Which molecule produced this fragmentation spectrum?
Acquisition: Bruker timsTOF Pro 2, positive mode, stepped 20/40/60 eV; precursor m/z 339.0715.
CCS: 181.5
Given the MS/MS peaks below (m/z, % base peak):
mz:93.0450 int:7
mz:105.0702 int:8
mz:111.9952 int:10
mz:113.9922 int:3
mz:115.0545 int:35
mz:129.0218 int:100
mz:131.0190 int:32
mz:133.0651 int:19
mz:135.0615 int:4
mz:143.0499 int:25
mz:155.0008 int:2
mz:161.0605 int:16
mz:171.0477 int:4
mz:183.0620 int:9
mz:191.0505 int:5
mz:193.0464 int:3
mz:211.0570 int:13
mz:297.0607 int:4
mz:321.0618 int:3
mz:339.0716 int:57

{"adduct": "[M+H]+", "formula": "C16H13ClF2N2O2", "smiles": "O=C(Nc1ncccc1Cl)C1CC1c1ccc(OC(F)F)cc1"}
